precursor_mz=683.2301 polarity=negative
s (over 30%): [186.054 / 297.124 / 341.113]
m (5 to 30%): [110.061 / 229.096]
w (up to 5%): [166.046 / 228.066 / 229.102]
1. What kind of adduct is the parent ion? [2M-H]-
2. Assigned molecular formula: C16H17F3N2O3
3. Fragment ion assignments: 229.096 C11H12F3N2-, 186.054 C9H7F3N-, 110.061 C6H8NO-
4. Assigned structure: O=C(O)C1(C(=O)N2CCN(c3ccc(C(F)(F)F)cc3)CC2)CC1
5. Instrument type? Bruker timsTOF Pro 2
6. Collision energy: 20/40/60 eV combined
7. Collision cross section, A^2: 247.9
